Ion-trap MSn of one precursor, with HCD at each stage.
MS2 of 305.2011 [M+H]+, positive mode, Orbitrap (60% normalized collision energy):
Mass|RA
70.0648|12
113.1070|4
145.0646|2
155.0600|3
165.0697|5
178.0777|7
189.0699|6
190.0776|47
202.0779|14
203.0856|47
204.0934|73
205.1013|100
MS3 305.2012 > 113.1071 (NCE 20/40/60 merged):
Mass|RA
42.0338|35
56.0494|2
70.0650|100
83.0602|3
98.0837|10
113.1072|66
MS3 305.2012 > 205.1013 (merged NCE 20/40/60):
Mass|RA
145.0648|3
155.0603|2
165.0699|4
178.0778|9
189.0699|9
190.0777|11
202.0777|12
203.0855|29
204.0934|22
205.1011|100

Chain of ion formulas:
C21H25N2+ -(C15H12)-> C6H13N2+
C21H25N2+ -(C5H12N2)-> C16H13+
1. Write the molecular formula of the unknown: C21H24N2
2. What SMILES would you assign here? CN1CCN(CC2c3ccccc3C=Cc3ccccc32)CC1
